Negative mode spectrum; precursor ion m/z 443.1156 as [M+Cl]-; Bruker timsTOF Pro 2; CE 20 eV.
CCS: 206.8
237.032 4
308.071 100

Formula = C18H24N4O5S
Fragments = 308.071 C13H14N3O4S-
Smiles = COc1cc(OC)cc(-c2nnc(SC(C)C(=O)NC(=O)NC(C)(C)C)o2)c1
